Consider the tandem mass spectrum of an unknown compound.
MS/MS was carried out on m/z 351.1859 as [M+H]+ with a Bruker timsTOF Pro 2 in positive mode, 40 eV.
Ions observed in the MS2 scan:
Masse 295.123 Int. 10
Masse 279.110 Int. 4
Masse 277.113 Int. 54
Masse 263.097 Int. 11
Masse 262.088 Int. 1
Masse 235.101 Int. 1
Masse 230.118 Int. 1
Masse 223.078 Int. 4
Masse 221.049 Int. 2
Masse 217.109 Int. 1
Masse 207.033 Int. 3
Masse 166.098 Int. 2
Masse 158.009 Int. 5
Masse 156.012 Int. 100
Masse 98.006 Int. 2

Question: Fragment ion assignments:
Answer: 277.113 C13H17N4OS+; 263.097 C12H15N4OS+; 156.012 C6H6NO2S+
Question: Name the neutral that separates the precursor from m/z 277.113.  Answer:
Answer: C4H10O
Question: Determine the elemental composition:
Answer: C17H26N4O2S
Question: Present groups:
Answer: amide; methoxy; pyrazole; thiazole
Question: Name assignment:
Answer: N-(1,3-di-tert-butyl-1H-pyrazol-5-yl)-2-(methoxymethyl)-1,3-thiazole-4-carboxamide
Question: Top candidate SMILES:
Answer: COCc1nc(C(=O)Nc2cc(C(C)(C)C)nn2C(C)(C)C)cs1
